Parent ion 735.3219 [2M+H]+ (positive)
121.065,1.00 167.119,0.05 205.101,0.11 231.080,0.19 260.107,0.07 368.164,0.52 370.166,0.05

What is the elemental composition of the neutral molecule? C17H25N3O4S. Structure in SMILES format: C1CC(S(=O)(=O)N2CCCC2)CN1C(=O)NCc1ccc(OC)cc1. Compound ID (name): N-[(4-methoxyphenyl)methyl]-3-(pyrrolidine-1-sulfonyl)pyrrolidine-1-carboxamide. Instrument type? Bruker timsTOF Pro 2. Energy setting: stepped 20/40/60 eV. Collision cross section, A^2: 267.9.
